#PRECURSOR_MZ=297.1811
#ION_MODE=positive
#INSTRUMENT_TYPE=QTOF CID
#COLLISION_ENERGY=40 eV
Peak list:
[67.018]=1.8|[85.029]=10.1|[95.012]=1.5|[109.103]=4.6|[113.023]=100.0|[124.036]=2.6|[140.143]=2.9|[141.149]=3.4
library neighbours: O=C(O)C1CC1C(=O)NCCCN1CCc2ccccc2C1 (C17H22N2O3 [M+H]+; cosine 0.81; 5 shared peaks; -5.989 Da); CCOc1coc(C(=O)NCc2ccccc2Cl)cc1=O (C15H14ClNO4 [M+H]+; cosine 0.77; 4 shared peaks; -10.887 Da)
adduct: [M+H]+
candidate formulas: C15H24N2O4 (+0.7 ppm), C15H30ClFS (-0.9 ppm), C10H25ClN6O2 (+3.6 ppm), C13H29O5P (-4.9 ppm); 21 CHNOPSFCl formulas within 10 ppm
formula: C15H24N2O4
smiles: NC(=O)CN(CCC1CCCCC1)C(=O)C1CC1C(=O)O
